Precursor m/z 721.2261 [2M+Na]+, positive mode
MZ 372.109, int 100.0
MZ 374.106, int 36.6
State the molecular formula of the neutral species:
C17H20ClN3O3
Which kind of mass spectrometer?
Bruker timsTOF Pro 2
Collision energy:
20/40/60 eV combined
CCS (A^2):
252.3
